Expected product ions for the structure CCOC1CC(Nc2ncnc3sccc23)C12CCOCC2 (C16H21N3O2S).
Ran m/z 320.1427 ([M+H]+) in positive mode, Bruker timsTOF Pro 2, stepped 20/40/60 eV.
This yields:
S (over 30%) at m/z 320.144 [C16H22N3O2S+], 152.028 [C6H6N3S+].
M (5 to 30%) at m/z 178.044 [C8H8N3S+], 135.001 [C6H3N2S+], 123.081 [C8H11O+], 93.070 [C7H9+], 91.055 [C7H7+], 77.039 [C6H5+].
W (up to 5%) at m/z 274.101 [C14H16N3OS+], 151.033, 95.086 [C7H11+], 79.055 [C6H7+].
Collision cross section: 176.7
